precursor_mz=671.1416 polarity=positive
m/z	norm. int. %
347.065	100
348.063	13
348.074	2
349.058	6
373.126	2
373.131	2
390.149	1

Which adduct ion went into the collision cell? [2M+Na]+. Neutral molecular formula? C12H15F3N2O3S. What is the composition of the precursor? C24H30F6N4NaO6S2+. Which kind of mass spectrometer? Bruker timsTOF Pro 2. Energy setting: 20 eV. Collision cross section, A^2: 248.2.
